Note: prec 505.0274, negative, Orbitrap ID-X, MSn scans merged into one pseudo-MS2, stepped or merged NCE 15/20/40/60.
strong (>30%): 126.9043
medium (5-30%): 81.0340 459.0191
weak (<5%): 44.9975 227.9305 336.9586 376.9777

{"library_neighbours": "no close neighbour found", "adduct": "[M+HCOO]-", "formula": "C20H17IN2O3", "fragments": "459.0191 C20H16IN2O3-; 376.9777 C15H10IN2O2-; 227.9305 C7H3IN-; 81.0340 C5H5O-", "neutral_losses": "CH2O2 (formic acid from the adduct) to 459.0191", "groups": "lactam, methoxy, aniline nitrogen, benzene ring, furan", "smiles": "COc1ccc(N2C(=O)c3cc(I)ccc3NC2c2ccc(C)o2)cc1"}
